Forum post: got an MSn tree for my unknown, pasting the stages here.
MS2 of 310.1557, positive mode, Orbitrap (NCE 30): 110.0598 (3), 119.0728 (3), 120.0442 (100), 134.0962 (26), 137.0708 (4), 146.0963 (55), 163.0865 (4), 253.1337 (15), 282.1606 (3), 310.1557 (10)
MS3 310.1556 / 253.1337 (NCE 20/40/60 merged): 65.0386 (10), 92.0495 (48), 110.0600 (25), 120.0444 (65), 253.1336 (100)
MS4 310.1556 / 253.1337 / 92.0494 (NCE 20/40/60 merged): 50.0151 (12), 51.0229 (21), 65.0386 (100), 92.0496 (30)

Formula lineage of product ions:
C18H20N3O2+, minus C2H3NO gives C16H17N2O+, minus C10H11NO gives C6H6N+
adduct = [M+H]+
formula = C18H19N3O2
smiles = Cc1ccc(N2CCN(C(=O)c3ccc(C)nc3)CC2=O)cc1
name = 1-(4-methylphenyl)-4-(6-methylpyridine-3-carbonyl)piperazin-2-one
